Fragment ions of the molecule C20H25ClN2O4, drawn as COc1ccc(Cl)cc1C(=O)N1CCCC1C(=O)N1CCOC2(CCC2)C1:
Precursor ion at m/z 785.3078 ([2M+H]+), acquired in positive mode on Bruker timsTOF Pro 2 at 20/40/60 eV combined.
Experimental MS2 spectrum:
strong (>30%): 169.0049 [C8H6ClO2+] 238.0633 [C12H13ClNO2+] 266.0570 [C13H13ClNO3+]
